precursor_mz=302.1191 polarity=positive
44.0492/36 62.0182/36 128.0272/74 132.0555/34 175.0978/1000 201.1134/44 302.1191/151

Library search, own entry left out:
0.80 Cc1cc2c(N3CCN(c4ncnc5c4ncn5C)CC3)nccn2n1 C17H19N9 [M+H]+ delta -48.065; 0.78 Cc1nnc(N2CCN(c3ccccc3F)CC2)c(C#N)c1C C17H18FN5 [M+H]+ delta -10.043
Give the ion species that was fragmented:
[M+H]+
Molecular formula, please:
C13H15N7S
Can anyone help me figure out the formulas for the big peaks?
201.1134 C11H13N4+; 175.0978 C9H11N4+; 132.0555 C7H6N3+; 128.0272 C4H6N3S+; 44.0492 C2H6N+
From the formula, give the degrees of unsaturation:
10
Propose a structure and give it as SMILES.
Cn1ccc2c(N3CCN(c4cnsn4)CC3)ncnc21
Instrument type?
Orbitrap ID-X
Energy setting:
NCE 45%
